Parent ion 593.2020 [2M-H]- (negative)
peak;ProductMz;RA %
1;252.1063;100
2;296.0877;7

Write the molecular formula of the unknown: C14H19NO4S. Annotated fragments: 252.1063 C13H18NO2S-. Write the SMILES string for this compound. CC(C)COC1CCN(C(=O)c2ccc(C(=O)O)s2)C1. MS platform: Bruker timsTOF Pro 2. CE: 40 eV.
